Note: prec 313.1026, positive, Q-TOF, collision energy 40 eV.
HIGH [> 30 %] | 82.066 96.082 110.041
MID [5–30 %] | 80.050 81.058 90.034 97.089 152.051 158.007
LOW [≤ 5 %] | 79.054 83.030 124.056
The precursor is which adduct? [M+H]+. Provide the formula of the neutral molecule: C14H17FN2O3S. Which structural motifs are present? amide, sulfonamide, benzene ring, piperidine, aryl fluoride. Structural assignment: CC(=O)Nc1cc(S(=O)(=O)N2CCCC3CC32)ccc1F. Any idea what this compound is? N-(5-{2-azabicyclo[4.1.0]heptane-2-sulfonyl}-2-fluorophenyl)acetamide.
